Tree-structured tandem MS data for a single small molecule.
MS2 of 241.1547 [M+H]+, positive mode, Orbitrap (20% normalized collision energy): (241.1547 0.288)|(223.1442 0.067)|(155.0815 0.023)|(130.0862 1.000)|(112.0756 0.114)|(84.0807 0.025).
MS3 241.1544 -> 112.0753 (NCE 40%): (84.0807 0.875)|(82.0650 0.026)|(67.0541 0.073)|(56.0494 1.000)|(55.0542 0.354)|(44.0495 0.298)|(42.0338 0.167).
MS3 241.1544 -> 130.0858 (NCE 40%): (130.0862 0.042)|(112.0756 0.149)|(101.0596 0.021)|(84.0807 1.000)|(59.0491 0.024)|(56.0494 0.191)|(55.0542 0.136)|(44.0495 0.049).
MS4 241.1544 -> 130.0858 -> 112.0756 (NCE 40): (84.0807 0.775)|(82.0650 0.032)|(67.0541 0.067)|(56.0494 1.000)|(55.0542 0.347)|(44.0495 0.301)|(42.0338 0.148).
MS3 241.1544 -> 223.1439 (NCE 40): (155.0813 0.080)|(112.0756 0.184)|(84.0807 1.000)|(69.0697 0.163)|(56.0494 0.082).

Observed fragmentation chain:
C12H21N2O3+ -(C6H11NO2)-> C6H10NO+
C12H21N2O3+ -(C6H9NO)-> C6H12NO2+ -(H2O)-> C6H10NO+
C12H21N2O3+ -(H2O)-> C12H19N2O2+
- Give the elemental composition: C12H20N2O3
- Top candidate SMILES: OC(=O)C1CCCN(C(=O)NC2CCCC2)C1
